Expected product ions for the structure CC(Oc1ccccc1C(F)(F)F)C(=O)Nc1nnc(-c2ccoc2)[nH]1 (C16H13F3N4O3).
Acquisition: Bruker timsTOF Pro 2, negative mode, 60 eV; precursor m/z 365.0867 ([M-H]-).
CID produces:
DOMINANT, >30% | 149.048 / 161.023 [C7H4F3O-]
INTERMEDIATE, 5-30% | 121.052 [C5H5N4-] / 147.031 [C6H3N4O-] / 175.026 [C7H3N4O2-]
MINOR, <5% | 121.009 [C7H2FO-] / 131.037 / 140.027 / 141.016 [C7H3F2O-] / 159.031 [C7H3N4O-]
